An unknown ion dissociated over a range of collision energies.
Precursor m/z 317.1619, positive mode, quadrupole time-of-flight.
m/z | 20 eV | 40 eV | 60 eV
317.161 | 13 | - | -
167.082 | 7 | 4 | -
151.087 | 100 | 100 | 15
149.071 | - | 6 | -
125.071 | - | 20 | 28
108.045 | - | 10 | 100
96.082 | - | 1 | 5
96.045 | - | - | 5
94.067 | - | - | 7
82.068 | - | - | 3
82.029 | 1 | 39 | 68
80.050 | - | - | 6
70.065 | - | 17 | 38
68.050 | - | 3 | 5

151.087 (C8H11N2O+) is most intense at low collision energy but is overtaken by 108.045 (C6H6NO+) at high collision energy.
Adduct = [M+H]+
Fragments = 151.087 C8H11N2O+, 125.071 C6H9N2O+, 108.045 C6H6NO+, 82.029 C4H4NO+, 70.065 C4H8N+
Formula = C16H20N4O3
Smiles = CC(=O)NCc1cc(OC2CCN(Cc3cocn3)C2)ccn1
Name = N-{[4-({1-[(1,3-oxazol-4-yl)methyl]pyrrolidin-3-yl}oxy)pyridin-2-yl]methyl}acetamide
